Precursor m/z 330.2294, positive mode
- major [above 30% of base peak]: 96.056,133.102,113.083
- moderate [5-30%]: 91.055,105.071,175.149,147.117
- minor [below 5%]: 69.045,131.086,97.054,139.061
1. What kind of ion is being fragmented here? [M+H]+
2. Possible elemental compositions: C18H27N5O (+1.7 ppm), C16H32N3O2P (-3.3 ppm), C13H27F4N5 (+5.7 ppm), C17H31NO5 (+5.8 ppm); 11 CHNOPSFCl formulas within 10 ppm
3. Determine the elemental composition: C18H27N5O
4. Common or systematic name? 1-{2-methyl-1-[4-(propan-2-yl)phenyl]propyl}-3-[(1-methyl-1H-1,2,4-triazol-3-yl)methyl]urea
5. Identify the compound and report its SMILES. CC(C)c1ccc(C(NC(=O)NCc2ncn(C)n2)C(C)C)cc1
6. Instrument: Bruker timsTOF Pro 2
7. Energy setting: 40 eV
8. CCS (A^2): 185.7
